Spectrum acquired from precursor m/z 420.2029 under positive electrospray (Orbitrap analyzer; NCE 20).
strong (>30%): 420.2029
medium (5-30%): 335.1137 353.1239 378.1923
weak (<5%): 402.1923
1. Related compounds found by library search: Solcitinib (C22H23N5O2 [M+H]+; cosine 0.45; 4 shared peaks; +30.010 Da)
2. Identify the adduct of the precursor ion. [M+H]+
3. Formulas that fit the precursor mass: C23H25N5O3 (-0.3 ppm), C13H34N5O6PS (-2.7 ppm), C18H25F4N5O2 (+2.8 ppm); 54 CHNOPSFCl formulas within 5 ppm
4. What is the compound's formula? C23H25N5O3
5. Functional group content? amide; benzene ring; piperidine; pyrazole
6. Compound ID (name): N-(4-ACETAMIDOPHENYL)-2-[3-(PIPERIDINE-1-CARBONYL)-1H-INDAZOL-1-YL]ACETAMIDE
7. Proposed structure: CC(=O)Nc1ccc(NC(=O)Cn2nc(C(=O)N3CCCCC3)c3ccccc32)cc1
